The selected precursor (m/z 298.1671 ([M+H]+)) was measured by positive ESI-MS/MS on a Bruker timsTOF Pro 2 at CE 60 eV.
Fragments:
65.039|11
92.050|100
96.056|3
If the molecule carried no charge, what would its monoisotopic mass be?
297.1590
What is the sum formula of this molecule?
C16H19N5O
Loss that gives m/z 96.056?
C12H14N2O
Molecular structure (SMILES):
Cc1cccc(C(=O)N2CCC(Nc3cccnn3)CC2)n1
Molecule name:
N-[1-(6-methylpyridine-2-carbonyl)piperidin-4-yl]pyridazin-3-amine
